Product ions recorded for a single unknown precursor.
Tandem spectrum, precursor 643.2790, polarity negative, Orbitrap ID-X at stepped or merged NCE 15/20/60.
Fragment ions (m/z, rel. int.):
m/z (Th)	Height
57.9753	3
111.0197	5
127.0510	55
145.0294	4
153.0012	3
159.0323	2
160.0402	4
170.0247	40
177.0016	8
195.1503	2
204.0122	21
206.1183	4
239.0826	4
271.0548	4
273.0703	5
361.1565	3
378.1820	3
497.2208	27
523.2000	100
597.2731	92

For [M+HCOO]- the neutral molecule weighs 643.2790 - 44.9982 = 598.2808.
Q: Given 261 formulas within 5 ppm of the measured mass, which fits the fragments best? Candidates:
C24H39FN10O5S -0.3 ppm, 98%
C32H43FN4O2S2 -0.6 ppm, 98%
C31H42N4O6S -2.9 ppm, 98%
Equal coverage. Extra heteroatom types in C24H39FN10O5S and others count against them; C31H42N4O6S stands (-2.9 ppm, RDBE 13).
Annotated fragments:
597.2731 C31H41N4O6S-, loss of formic acid from the adduct (CH2O2)
273.0703 C14H13N2O2S-, loss of C18H30N2O6
206.1183 C12H16NO2-, loss of C20H27N3O6S
204.0122 C10H6NO2S-, loss of C22H37N3O6
127.0510 C5H7N2O2-, loss of C27H36N2O6S
Possible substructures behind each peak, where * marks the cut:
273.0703 *N1CCCC1c1nc(C(=O)c2cccc(O)c2)cs1
204.0122 *c1nc(C(=O)c2cccc(O)c2)cs1
127.0510 *NC(=O)C(C)N(C)C(*)=O
The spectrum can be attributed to cIAP1 ligand 1, C31H42N4O6S, C1CCCCC1C(NC(=O)C(C)N(C)C(=O)OC(C)(C)C)C(=O)N1CCCC1c1nc(C(=O)c2cccc(O)c2)cs1.
